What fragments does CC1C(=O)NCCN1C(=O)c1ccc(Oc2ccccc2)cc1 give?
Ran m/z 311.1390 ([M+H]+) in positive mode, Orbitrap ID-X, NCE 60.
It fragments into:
large (30-100%) | 197.0595,141.0696
medium (5-30%) | 240.1019
small (0-5%) | 169.0646,115.0540
